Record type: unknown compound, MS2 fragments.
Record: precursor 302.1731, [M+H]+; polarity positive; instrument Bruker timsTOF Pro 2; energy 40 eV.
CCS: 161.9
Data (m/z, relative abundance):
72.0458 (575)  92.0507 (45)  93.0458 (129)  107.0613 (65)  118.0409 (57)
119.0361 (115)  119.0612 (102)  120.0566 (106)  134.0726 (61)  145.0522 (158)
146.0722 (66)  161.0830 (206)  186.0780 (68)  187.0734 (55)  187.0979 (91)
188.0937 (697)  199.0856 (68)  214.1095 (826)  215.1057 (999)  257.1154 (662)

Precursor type [M+H]+; M(neutral) = 302.1731 - 1.0073 = 301.1658 Da.
Formula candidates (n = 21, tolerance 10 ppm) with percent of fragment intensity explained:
C14H19N7O +2.4 ppm, 100%
C9H19F4N7 +6.7 ppm, 50%
C13H23N3O5 +6.8 ppm, 90%
C11H25F2N3O2S +7.5 ppm, 78%
C8H24ClN7O3 +9.7 ppm, 51%
Selected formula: C14H19N7O (error +2.4 ppm, RDBE 9).
Given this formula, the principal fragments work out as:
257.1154 C12H13N6O+, loss of dimethylamine or ethylamine (C2H7N)
215.1057 C10H11N6+, loss of C4H9NO
214.1095 C11H12N5+, loss of C3H8N2O
188.0937 C9H10N5+, loss of C5H10N2O
72.0458 C3H6NO+, loss of C11H14N6
Bond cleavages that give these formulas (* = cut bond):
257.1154 *C(=O)N1CCN(c2cncc(-n3cccn3)n2)CC1
214.1095 *CCN(CC*)c1cncc(-n2cccn2)n1
72.0458 *C(=O)N(C)C
This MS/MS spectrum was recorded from CN(C)C(=O)N1CCN(c2cncc(-n3cccn3)n2)CC1, which has the formula C14H19N7O.
